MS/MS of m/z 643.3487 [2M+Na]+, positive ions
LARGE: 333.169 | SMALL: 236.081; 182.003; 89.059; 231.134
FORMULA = C18H22N4O
RDBE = 10
SMILES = CC(NC(=O)N1CC2CCC1C2)c1cccc(-n2cccn2)c1
NAME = N-{1-[3-(1H-pyrazol-1-yl)phenyl]ethyl}-2-azabicyclo[2.2.1]heptane-2-carboxamide
INSTRUMENT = Bruker timsTOF Pro 2
COLLISION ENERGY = 40 eV
CCS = 245.4
